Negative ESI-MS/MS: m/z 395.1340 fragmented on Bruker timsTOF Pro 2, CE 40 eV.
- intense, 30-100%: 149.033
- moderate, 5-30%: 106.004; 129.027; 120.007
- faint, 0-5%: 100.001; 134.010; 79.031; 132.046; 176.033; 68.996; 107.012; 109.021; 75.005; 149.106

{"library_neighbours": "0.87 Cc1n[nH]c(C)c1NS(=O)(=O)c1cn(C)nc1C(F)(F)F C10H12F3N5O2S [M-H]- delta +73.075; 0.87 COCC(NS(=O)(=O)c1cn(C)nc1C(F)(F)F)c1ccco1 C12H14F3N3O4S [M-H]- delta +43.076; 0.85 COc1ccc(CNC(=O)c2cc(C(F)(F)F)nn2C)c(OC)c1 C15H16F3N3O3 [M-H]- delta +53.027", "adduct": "[M-H]-", "neutral_mass": "396.1409", "formula": "C18H19F3N4O3", "precursor_ion": "C18H18F3N4O3-", "smiles": "Cc1ccc(NC(=O)c2cnn(C)c2C(F)(F)F)cc1C(=O)N1CCOCC1", "name": "1-methyl-N-[4-methyl-3-(morpholine-4-carbonyl)phenyl]-5-(trifluoromethyl)-1H-pyrazole-4-carboxamide"}
